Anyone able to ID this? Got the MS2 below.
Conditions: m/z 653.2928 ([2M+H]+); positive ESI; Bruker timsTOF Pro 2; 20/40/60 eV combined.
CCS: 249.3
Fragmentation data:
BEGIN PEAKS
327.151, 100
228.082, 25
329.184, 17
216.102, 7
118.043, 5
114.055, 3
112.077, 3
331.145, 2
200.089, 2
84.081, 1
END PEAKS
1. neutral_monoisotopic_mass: 326.1431
2. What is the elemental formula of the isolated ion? C38H39F2N4O4+
3. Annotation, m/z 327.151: C19H20FN2O2+
4. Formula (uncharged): C19H19FN2O2
5. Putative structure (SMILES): O=C(Nc1ccc(F)cc1)c1ccc(CN2CCCCC2=O)cc1
6. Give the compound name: N-(4-fluorophenyl)-4-[(2-oxopiperidin-1-yl)methyl]benzamide
